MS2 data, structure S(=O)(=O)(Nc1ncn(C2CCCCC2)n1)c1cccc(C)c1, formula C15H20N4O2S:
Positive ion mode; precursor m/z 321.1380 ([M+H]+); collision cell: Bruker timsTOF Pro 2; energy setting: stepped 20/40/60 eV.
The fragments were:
Strong, > 30 %: 91.0549 [C7H7+] 239.0605 [C9H11N4O2S+] 321.1386 [C15H21N4O2S+]
Medium, 5–30 %: 84.0437 133.0765 [C8H9N2+] 146.0719 [C8H8N3+] 173.0827 221.0497 [C9H9N4OS+]
Weak, ≤ 5 %: 119.0611 [C7H7N2+] 146.9976 [C2H3N4O2S+] 155.0165 [C7H7O2S+]
CCS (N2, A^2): 180.9
